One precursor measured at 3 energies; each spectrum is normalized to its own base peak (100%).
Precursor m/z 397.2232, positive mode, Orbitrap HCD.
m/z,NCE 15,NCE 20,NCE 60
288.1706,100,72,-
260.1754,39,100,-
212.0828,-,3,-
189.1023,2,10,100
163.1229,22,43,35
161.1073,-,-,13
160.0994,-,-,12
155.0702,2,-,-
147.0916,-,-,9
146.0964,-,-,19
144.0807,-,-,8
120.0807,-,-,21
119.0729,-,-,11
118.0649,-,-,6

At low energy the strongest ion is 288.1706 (C16H22N3O2+), but at high energy 189.1023 (C11H13N2O+) outgrows it.
adduct: [M+H]+
fragments: 288.1706 C16H22N3O2+, 260.1754 C15H22N3O+, 189.1023 C11H13N2O+, 163.1229 C10H15N2+, 161.1073 C10H13N2+, 160.0994 C10H12N2+, 146.0964 C10H12N+, 120.0807 C8H10N+
formula: C22H28N4O3
smiles: CC(C)C(NC(=O)N1CCN(c2ccccc2)CC1)C(=O)Nc1ccc(O)cc1
